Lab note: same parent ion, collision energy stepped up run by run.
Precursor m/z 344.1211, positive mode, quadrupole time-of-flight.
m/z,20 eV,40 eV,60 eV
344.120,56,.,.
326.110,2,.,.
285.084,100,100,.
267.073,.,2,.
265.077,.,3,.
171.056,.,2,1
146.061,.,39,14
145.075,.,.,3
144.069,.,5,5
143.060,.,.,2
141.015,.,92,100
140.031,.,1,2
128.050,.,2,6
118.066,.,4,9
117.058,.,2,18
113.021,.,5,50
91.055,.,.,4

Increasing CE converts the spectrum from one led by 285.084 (C16H11F2N2O+) to one led by 141.015 (C7H3F2O+).
1. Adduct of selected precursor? [M+H]+
2. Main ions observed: 285.084 C16H11F2N2O+; 141.015 C7H3F2O+; 113.021 C6H3F2+
3. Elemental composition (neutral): C18H15F2N3O2
4. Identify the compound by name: 2,3-difluoro-N-{1-[(methylcarbamoyl)methyl]-1H-indol-6-yl}benzamide
5. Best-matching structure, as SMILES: CNC(=O)Cn1ccc2ccc(NC(=O)c3cccc(F)c3F)cc21
